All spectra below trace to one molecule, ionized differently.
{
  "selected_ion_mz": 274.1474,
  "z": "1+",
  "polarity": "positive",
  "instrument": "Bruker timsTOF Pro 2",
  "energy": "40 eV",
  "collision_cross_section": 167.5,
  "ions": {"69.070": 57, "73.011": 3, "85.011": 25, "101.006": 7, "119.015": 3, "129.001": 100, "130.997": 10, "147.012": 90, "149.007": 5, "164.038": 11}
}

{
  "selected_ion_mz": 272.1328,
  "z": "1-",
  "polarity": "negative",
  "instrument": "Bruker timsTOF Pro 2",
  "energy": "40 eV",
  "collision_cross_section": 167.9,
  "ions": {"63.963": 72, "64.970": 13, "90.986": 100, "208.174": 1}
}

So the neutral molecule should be 273.1401 from 274.1474 as [M+H]+, 273.1401 from 272.1328 as [M-H]-.
FORMULA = C13H23NO3S
FRAGMENTS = from the [M-H]- precursor, 90.986 C2H3O2S-, 64.970 HO2S-, 63.963 O2S-
SMILES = O=C(NC1CCCCCCC1)C1CCS(=O)(=O)C1
